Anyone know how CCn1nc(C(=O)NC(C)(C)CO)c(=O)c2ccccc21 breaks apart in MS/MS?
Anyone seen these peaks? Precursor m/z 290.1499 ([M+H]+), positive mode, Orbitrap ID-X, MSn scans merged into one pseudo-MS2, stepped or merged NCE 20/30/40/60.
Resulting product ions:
{"mz": [219.0765,173.0710,145.0396,172.0505,200.0818,90.0337,163.0502,272.1398],
 "intensity": [100,55,54,41,34,31,26,21]}
